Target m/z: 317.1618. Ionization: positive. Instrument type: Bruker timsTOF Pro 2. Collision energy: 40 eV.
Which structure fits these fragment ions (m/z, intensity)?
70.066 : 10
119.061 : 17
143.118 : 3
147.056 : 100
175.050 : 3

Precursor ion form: [M+H]+. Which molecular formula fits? C16H20N4O3. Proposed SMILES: CN(C)C(=O)C1CCCN1C(=O)Cn1c(=O)[nH]c2ccccc21.
